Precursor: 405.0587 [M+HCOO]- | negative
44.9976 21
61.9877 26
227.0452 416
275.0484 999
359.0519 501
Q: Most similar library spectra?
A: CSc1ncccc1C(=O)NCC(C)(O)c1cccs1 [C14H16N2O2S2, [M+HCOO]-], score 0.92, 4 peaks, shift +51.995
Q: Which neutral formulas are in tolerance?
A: C17H16N2O3S2 (+0.7 ppm), C19H15Cl2FN2 (+2.4 ppm), C12H17ClN6OS2 (+3.1 ppm); 72 CHNOPSFCl formulas within 5 ppm
Q: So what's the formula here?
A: C17H16N2O3S2
Q: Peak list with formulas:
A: 359.0519 C17H15N2O3S2-, 275.0484 C13H11N2O3S-, 227.0452 C12H7N2O3-
Q: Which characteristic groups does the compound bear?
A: amide; alcohol; thioether; pyridine; furan; thiophene
Q: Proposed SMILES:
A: CSc1ncccc1C(=O)NCC(O)(c1ccoc1)c1cccs1
Q: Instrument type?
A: Orbitrap ID-X
Q: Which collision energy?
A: NCE 20
